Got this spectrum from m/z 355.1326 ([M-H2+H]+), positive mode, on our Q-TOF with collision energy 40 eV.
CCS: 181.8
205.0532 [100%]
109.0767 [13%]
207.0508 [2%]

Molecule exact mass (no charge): 356.1404
Molecular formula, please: C19H21ClN4O
Product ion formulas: 205.0532 C11H10ClN2+, 109.0767 C6H9N2+
Please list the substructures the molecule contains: amide; benzene ring; indole; pyrazole; aryl chloride
Canonical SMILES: Cc1n[nH]c(C)c1CCC(=O)N1CCn2c(cc3cc(Cl)ccc32)C1
